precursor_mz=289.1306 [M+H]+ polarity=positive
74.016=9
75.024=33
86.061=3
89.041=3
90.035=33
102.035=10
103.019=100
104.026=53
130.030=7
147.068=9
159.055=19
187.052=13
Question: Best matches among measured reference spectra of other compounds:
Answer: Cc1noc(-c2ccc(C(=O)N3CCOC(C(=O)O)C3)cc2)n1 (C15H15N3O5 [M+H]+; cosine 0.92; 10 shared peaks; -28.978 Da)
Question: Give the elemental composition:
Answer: C14H16N4O3
Question: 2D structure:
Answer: CC(=O)NCCNC(=O)c1ccc(-c2nc(C)no2)cc1
Question: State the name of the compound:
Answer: N-(2-{[4-(3-methyl-1,2,4-oxadiazol-5-yl)phenyl]formamido}ethyl)acetamide
Question: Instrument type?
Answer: Bruker timsTOF Pro 2
Question: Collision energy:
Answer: 60 eV
Question: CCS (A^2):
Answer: 251.1
